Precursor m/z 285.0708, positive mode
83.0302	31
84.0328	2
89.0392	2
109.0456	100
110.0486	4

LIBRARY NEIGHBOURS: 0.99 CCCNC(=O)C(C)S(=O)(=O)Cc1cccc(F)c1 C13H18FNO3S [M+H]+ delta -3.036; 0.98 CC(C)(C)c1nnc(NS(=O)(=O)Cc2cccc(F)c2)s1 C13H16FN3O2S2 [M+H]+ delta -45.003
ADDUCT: [M+H]+
FORMULA: C12H13FN2O3S
PRECURSOR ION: C12H14FN2O3S+
SMILES: Cc1conc1CS(=O)(=O)NCc1cccc(F)c1
INSTRUMENT: Bruker timsTOF Pro 2
COLLISION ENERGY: 60 eV
CCS: 157.2
